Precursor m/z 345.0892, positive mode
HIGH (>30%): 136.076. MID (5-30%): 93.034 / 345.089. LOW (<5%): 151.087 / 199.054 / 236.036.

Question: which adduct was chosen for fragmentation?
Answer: [M+H]+
Question: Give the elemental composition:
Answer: C15H15F3N2O2S
Question: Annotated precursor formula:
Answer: C15H16F3N2O2S+
Question: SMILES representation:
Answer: O=C(C#CC1CC1)NCCN=S(=O)(c1ccccc1)C(F)(F)F
Question: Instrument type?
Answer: Bruker timsTOF Pro 2
Question: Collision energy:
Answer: 20 eV
Question: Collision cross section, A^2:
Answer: 175.3
